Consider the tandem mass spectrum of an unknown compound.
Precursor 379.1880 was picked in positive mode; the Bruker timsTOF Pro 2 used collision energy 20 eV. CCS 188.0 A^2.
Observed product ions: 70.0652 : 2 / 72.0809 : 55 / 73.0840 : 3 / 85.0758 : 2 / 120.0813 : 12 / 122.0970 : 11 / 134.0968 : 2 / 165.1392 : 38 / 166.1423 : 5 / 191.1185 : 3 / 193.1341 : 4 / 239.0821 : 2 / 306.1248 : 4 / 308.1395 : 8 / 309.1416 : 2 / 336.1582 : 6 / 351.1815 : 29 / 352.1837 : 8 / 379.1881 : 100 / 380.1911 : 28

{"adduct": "[M+H]+", "formula": "C20H22N6O2", "groups": "tertiary amine, benzene ring, furan", "smiles": "c1c(-c2noc(C3CCc4nnn(CCN(C)C)c4C3)n2)oc2ccccc12"}
